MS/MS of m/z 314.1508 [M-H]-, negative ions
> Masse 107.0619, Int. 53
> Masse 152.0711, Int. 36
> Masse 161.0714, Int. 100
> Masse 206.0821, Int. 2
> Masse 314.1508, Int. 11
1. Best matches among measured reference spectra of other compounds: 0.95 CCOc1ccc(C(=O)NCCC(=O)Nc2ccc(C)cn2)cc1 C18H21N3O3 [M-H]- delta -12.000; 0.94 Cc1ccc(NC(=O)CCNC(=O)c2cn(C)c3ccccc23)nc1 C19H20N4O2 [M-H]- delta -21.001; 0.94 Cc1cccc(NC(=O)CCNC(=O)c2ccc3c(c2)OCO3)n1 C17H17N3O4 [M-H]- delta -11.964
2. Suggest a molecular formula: C17H21N3O3
3. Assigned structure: Cc1cccc(NC(=O)CCNC(=O)c2occc2C(C)C)n1
4. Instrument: Bruker timsTOF Pro 2
5. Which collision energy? 20 eV
6. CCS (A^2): 179.3
